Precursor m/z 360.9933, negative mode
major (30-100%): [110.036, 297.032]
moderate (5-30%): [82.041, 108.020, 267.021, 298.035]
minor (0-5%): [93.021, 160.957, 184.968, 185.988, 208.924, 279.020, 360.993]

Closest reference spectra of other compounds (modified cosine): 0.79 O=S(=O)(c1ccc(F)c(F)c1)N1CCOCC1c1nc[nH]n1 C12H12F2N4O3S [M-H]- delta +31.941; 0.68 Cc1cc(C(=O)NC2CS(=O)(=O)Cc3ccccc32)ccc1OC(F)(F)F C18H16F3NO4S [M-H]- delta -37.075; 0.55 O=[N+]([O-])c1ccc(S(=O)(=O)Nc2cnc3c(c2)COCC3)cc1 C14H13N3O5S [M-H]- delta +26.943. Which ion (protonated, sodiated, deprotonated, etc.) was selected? [M-H]-. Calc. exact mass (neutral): 362.0007. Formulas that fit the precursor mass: C12H12Cl2N4O3S (-0.4 ppm), C9H13Cl2FN4O4S (-3.5 ppm), C11H9ClF2N6S2 (+5.3 ppm); 166 CHNOPSFCl formulas within 10 ppm. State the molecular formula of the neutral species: C12H12Cl2N4O3S. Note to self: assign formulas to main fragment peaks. 110.036 C4H4N3O-, 108.020 C4H2N3O-, 82.041 C3H4N3-. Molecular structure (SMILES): O=S(=O)(c1cc(Cl)cc(Cl)c1)N1CCOCC1c1nc[nH]n1. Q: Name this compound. 4-(3,5-dichlorobenzenesulfonyl)-3-(1H-1,2,4-triazol-3-yl)morpholine. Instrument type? Bruker timsTOF Pro 2. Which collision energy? 20/40/60 eV combined. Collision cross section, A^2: 169.6.
